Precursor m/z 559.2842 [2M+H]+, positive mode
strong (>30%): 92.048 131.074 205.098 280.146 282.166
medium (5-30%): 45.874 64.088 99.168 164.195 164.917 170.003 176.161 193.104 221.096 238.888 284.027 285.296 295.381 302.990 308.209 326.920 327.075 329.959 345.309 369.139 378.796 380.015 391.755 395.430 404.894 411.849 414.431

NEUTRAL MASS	279.1372
FORMULA	C17H17N3O
SMILES	c1ncccc1CN(C)C(=O)c1cccc2c1ccn2C
INSTRUMENT	Bruker timsTOF Pro 2
COLLISION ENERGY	stepped 20/40/60 eV
CCS	224.6
